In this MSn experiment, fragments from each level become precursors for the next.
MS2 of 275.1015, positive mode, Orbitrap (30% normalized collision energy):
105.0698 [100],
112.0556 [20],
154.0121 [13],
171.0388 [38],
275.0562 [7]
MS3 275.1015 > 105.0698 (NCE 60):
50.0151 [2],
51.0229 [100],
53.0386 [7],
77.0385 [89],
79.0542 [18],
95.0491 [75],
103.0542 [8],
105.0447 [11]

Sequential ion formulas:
C15H16FN2S+ -(C7H7FN2S)-> C8H9+
Adduct: [M+H]+
Formula: C15H15FN2S
Smiles: CC(NC(=S)Nc1ccc(F)cc1)c1ccccc1
